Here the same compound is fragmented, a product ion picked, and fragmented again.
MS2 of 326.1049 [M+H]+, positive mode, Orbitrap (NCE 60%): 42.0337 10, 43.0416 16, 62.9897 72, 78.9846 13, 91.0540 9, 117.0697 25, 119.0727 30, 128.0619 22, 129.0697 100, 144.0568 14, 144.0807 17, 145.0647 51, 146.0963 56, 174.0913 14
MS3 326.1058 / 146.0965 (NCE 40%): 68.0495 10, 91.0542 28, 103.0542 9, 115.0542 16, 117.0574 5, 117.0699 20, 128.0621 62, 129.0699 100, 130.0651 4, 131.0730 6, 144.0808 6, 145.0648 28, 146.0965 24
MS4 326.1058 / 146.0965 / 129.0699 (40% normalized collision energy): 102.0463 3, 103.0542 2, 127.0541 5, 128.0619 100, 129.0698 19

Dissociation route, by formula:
C15H20NO5S+, minus C5H8O5S gives C10H12N+, minus H3N gives C10H9+
Which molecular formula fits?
C15H19NO5S
What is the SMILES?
CC(C(=O)N1CC(C(=O)O)C(c2ccccc2)C1)S(C)(=O)=O
